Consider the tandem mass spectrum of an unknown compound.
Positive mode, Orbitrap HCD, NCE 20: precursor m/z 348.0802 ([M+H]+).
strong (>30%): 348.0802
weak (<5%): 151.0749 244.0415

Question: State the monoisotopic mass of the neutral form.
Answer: 347.0728
Question: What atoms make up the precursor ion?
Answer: C19H14N3O2S+
Question: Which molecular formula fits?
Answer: C19H13N3O2S
Question: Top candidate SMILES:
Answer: O=C(Nc1ccc(-c2nc3ccccc3s2)c(O)c1)c1cccnc1
